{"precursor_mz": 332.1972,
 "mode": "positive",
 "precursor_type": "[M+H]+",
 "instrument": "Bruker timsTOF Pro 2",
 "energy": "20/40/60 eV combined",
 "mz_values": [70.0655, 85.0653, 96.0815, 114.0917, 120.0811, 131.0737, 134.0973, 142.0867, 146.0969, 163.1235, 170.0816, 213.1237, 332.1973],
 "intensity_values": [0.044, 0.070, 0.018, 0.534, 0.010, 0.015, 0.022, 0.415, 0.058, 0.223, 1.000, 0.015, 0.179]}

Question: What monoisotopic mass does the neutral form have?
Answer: 331.1896
Question: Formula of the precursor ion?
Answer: C18H26N3O3+
Question: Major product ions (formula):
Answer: 170.0816 C8H12NO3+, 163.1235 C10H15N2+, 146.0969 C10H12N+, 142.0867 C7H12NO2+, 114.0917 C6H12NO+, 85.0653 C5H9O+, 70.0655 C4H8N+
Question: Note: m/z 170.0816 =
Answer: C8H12NO3+
Question: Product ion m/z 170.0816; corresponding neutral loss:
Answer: C10H14N2
Question: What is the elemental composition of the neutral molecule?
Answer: C18H25N3O3
Question: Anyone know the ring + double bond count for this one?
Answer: 8
Question: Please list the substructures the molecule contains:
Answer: amide, lactam, alcohol, aniline nitrogen, benzene ring
Question: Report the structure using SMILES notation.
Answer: C1CCCN(CC(=O)N2CCN(C)c3ccccc3C2)C(=O)C1O
